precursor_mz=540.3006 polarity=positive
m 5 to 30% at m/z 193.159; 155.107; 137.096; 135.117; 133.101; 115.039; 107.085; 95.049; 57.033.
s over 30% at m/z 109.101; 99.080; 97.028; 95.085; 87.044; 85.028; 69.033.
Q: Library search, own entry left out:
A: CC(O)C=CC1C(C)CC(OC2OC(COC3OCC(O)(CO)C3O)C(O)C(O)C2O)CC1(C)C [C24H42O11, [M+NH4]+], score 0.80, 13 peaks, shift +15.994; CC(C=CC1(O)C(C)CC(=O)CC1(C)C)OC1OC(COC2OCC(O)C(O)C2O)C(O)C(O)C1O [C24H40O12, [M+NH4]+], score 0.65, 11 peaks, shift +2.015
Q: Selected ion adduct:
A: [M+NH4]+
Q: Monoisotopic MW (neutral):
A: 522.2676
Q: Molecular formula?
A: C24H42O12
Q: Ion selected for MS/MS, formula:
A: C24H46NO12+
Q: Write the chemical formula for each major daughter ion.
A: 137.096 C9H13O+, 109.101 C8H13+, 99.080 C6H11O+, 97.028 C5H5O2+, 95.085 C7H11+, 87.044 C4H7O2+, 85.028 C4H5O2+, 69.033 C4H5O+
Q: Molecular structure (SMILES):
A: CC1CCC2(O1)C(C)(C)CC(OC1OC(COC3OCC(O)(CO)C3O)C(O)C(O)C1O)CC2(C)O
Q: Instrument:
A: Orbitrap ID-X
Q: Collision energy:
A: NCE 60%
